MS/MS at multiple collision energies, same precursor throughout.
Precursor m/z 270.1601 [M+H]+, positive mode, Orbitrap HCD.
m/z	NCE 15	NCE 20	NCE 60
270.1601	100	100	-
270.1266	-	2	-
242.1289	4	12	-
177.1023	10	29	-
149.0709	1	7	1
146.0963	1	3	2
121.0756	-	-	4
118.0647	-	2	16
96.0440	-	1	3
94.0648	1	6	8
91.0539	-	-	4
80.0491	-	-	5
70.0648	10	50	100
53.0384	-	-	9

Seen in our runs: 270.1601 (C16H20N3O+) tops the low-energy scan, 70.0648 (C4H8N+) tops the high-energy scan.
Which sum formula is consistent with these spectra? C16H19N3O
Annotation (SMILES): N#CC1(CC(=O)N2CCC(Nc3ccccc3)C2)CC1
